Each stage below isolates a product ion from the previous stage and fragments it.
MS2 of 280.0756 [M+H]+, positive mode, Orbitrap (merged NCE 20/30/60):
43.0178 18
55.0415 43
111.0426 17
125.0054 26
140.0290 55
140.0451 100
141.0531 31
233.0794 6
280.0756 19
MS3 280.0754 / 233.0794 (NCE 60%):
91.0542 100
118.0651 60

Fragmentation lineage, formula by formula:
C12H14N3O3S+, minus CH3S gives C11H11N3O3+
FORMULA: C12H13N3O3S
CLASS: Azoles / Imidazoles
SMILES: CSc1ccc(OCc2ncc([N+](=O)[O-])n2C)cc1
NAME: Fexinidazole
